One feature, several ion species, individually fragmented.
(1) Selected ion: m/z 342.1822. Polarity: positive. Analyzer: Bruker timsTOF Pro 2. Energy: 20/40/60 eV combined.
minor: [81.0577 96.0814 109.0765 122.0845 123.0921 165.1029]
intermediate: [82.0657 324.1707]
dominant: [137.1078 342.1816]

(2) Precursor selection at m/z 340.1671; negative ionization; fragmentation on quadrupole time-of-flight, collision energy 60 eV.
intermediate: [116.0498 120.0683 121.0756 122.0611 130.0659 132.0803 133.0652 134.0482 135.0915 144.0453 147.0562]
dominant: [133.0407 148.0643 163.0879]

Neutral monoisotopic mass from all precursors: 341.1749 from 342.1822 as [M+H]+, 341.1744 from 340.1671 as [M-H]-.
What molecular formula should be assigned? C19H23N3O3. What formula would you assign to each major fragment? from the [M+H]+ precursor, 324.1707 C19H22N3O2+; 137.1078 C8H13N2+; 123.0921 C7H11N2+; 82.0657 C5H8N+. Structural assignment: Cc1nn(C)c(C)c1C(C)C(=O)N1CCc2c(cccc2C(=O)O)C1. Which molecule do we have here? 2-[2-(1,3,5-trimethyl-1H-pyrazol-4-yl)propanoyl]-1,2,3,4-tetrahydroisoquinoline-5-carboxylic acid.
